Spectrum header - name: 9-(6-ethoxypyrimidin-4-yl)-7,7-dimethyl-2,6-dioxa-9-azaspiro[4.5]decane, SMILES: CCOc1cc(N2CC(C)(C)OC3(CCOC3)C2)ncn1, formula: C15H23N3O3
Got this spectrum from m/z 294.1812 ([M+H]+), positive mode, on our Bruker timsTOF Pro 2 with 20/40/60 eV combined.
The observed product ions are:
<pre>
294.182	100.0 <C15H24N3O3+>
266.150	47.3 <C13H20N3O3+>
124.051	8.1 <C5H6N3O+>
122.061	8.0 <C7H8NO+>
178.098	6.8 <C9H12N3O+>
83.050	4.3 <C5H7O+>
94.066	2.8 <C6H8N+>
166.098	2.6 <C8H12N3O+>
</pre>
Collision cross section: 169.8
